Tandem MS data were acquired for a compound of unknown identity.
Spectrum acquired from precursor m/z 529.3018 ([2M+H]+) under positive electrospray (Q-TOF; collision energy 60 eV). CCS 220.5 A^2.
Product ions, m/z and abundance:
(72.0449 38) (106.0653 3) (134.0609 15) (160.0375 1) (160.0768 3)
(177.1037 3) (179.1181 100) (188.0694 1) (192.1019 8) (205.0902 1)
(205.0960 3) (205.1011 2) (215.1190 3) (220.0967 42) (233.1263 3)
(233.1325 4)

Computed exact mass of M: 264.1474
Write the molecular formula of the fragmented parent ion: C28H41N4O6+
Identify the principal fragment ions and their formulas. 220.0967 C12H14NO3+; 192.1019 C11H14NO2+; 179.1181 C10H15N2O+; 134.0609 C8H8NO+; 72.0449 C3H6NO+
m/z 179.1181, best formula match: C10H15N2O+
What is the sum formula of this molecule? C14H20N2O3
Calculate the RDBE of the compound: 6
Substructures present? amide, methoxy, benzene ring
Proposed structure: COCCC(=O)Nc1ccc(C)c(C(=O)N(C)C)c1
